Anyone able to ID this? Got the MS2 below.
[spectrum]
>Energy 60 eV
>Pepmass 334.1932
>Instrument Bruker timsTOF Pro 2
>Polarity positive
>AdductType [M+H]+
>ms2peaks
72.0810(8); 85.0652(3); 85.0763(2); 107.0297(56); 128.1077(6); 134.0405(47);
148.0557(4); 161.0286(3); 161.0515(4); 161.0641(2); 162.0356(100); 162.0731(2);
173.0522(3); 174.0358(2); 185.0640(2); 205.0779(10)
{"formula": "C18H24FN3O2", "smiles": "CN(C)CCN(CC1CCCO1)C(=O)c1cc2c(F)cccc2[nH]1", "name": "N-[2-(dimethylamino)ethyl]-4-fluoro-N-[(oxolan-2-yl)methyl]-1H-indole-2-carboxamide"}
